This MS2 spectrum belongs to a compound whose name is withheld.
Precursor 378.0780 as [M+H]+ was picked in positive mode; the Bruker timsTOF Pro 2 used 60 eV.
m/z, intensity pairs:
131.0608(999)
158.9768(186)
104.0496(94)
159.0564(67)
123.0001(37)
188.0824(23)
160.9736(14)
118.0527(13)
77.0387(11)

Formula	C18H17Cl2N3O2
Smiles	O=C(Cc1c[nH]c2ncccc12)N(CCO)Cc1ccc(Cl)c(Cl)c1
